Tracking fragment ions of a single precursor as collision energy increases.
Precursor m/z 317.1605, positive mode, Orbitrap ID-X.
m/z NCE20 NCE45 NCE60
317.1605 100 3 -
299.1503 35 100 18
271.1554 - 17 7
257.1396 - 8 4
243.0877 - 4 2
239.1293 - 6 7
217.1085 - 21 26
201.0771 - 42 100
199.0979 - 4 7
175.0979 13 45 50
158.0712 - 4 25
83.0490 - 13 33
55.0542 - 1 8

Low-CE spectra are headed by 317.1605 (C16H21N4O3+); high-CE spectra are headed by 201.0771 (C10H9N4O+).
Adduct: [M+H]+
Fragments: 299.1503 C16H19N4O2+; 271.1554 C15H19N4O+; 217.1085 C11H13N4O+; 201.0771 C10H9N4O+; 175.0979 C9H11N4+; 158.0712 C9H8N3+; 83.0490 C5H7O+
Formula: C16H20N4O3
Smiles: Cn1cnnc1-c1cccc(NC(=O)CC(C)(C)CC(=O)O)c1
Name: 3,3-dimethyl-5-{[3-(4-methyl-4H-1,2,4-triazol-3-yl)phenyl]amino}-5-oxopentanoic acid
